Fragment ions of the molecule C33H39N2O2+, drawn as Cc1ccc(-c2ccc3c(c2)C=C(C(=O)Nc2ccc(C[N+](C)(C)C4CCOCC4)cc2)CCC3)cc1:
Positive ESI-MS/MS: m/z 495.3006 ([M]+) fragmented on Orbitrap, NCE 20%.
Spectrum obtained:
Peak m/z	Abund	Ion
366.185	33	C26H24NO+
261.128	100	C19H17O+
130.123	13	C7H16NO+
